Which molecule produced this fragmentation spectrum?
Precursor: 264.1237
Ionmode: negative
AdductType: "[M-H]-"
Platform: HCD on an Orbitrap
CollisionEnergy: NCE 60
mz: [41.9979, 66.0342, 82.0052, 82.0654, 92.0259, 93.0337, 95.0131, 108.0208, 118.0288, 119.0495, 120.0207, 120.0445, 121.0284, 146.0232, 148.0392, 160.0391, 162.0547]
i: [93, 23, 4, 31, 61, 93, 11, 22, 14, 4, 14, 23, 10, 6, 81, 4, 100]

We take [M-H]-, so the intact neutral weighs 264.1237 + 1.0073 = 265.1310 Da.
Mass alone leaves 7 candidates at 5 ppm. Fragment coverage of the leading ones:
C14H19NO4 -1.6 ppm, 100%
C8H20N5O3P +2.3 ppm, 74%
C7H16FN7O3 +4.2 ppm, 91%
The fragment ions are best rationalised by C14H19NO4 (delta -1.6 ppm, RDBE 6).
Main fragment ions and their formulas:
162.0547 C9H8NO2-, loss of C5H10O2
148.0392 C8H6NO2-, loss of C6H12O2
120.0445 C7H6NO-, loss of C7H12O3
118.0288 C7H4NO-, loss of C7H14O3
93.0337 C6H5O-, loss of C8H13NO3
92.0259 C6H4O-, loss of C8H14NO3
82.0654 C5H8N-, loss of C9H10O4
66.0342 C4H4N-, loss of C10H14O4
41.9979 CNO-, loss of C13H18O3; cyanate
Each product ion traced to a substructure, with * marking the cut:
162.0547 *C(*)NC(=O)c1ccc(OC)cc1
148.0392 *NC(=O)c1ccc(OC)cc1
120.0445 *NC(=O)c1ccc(*)cc1
118.0288 *NC(=O)c1ccc(*)cc1
Final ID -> COc1ccc(C(=O)NC(CC(C)C)C(=O)O)cc1 | C14H19NO4
How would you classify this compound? Organic acids and derivatives > Carboxylic acids and derivatives > Amino acids, peptides, and analogues
